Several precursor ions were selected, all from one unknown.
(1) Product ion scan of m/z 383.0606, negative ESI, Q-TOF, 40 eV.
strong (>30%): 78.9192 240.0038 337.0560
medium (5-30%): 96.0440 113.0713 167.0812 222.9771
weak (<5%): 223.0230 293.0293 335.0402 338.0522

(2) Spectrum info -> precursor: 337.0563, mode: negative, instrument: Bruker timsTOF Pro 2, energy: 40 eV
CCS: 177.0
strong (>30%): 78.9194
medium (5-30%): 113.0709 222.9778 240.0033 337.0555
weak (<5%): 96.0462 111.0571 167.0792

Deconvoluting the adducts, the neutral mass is 338.0624 from 383.0606 as [M+HCOO]-, 338.0636 from 337.0563 as [M-H]-.
1. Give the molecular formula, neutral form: C15H19BrN2O2
2. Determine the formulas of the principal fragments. from the [M-H]- precursor, 240.0033 C10H11BrNO-, 222.9778 C10H8BrO-, 113.0709 C5H9N2O-, 111.0571 C5H7N2O-, 78.9194 Br-
3. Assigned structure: Cc1cc(CCC(=O)NC2CCC(=O)NC2)ccc1Br
4. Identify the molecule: 3-(4-bromo-3-methylphenyl)-N-(6-oxopiperidin-3-yl)propanamide
